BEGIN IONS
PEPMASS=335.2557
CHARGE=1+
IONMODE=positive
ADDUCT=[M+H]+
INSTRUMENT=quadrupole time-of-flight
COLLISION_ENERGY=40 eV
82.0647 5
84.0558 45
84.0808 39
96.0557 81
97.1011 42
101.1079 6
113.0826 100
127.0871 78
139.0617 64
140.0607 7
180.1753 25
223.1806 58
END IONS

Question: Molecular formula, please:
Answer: C17H30N6O
Question: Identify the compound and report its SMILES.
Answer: CC1CCC(N2CCC(NC(=O)NCc3ncnn3C)CC2)CC1
Question: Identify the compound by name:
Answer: 3-[(1-methyl-1H-1,2,4-triazol-5-yl)methyl]-1-[1-(4-methylcyclohexyl)piperidin-4-yl]urea
